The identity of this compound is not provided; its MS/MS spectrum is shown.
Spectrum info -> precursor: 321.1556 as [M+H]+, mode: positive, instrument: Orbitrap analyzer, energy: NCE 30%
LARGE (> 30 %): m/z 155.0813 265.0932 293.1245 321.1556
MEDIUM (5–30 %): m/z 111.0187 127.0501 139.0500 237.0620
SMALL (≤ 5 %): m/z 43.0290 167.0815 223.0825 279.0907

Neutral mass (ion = [M+H]+): 321.1556 - 1.0073 = 320.1483 Da.
16 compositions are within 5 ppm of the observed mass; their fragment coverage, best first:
C15H20N4O4 -0.4 ppm, 99%
C13H22F2N4OS +0.3 ppm, 67%
C15H28O3S2 +1.1 ppm, 66%
In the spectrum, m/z 155.0813 is attributed to C7H11N2O2+ from C15H20N4O4, which C13H22F2N4OS cannot reproduce.
Selected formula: C15H20N4O4 (error -0.4 ppm, RDBE 8).
Major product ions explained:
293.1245 C13H17N4O4+, loss of ethylene (C2H4)
265.0932 C11H13N4O4+, loss of C4H8
167.0815 C8H11N2O2+, loss of C7H10N2O2
155.0813 C7H11N2O2+, loss of C8H10N2O2
139.0500 C6H7N2O2+, loss of C9H14N2O2
127.0501 C5H7N2O2+, loss of C10H14N2O2
Matched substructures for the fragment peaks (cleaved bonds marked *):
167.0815 *c1nc(OCC)cc(OCC)n1
155.0813 *n1ncc(C(=O)OCC)c1C
127.0501 *OC(=O)c1cnn(*)c1C
Best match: CCOC(=O)c1cnn(-c2nc(OCC)cc(OCC)n2)c1C [C15H20N4O4]
